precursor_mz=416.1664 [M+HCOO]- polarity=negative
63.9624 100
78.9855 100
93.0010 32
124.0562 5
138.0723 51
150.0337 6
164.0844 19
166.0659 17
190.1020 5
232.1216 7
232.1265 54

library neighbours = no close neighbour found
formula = C17H26FN3O3S
fragments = 232.1265 C13H15FN3-; 190.1020 C7H16N3OS-; 138.0723 C8H9FN-; 124.0562 C7H7FN-; 93.0010 C2H5O2S-; 78.9855 CH3O2S-; 63.9624 O2S-
groups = sulfone, aniline nitrogen, urea, benzene ring, piperidine, aryl fluoride
smiles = CCS(=O)(=O)CCNC(=O)NC1CCCN(c2ccc(F)cc2C)C1
name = 3-[2-(ethanesulfonyl)ethyl]-1-[1-(4-fluoro-2-methylphenyl)piperidin-3-yl]urea
instrument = Bruker timsTOF Pro 2
collision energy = 60 eV
ccs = 200.4
